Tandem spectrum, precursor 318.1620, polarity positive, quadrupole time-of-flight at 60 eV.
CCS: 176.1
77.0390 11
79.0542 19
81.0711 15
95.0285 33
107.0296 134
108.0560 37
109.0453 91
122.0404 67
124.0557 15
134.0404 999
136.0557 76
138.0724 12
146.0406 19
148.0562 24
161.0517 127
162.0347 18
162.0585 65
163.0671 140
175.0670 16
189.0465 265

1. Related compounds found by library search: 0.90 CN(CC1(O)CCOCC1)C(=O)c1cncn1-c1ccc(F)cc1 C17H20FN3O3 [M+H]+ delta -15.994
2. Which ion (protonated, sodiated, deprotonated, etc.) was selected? [M+H]+
3. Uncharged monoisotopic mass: 317.1540
4. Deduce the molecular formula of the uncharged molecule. C17H20FN3O2
5. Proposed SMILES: CN(CC1CCOCC1)C(=O)c1cncn1-c1ccc(F)cc1
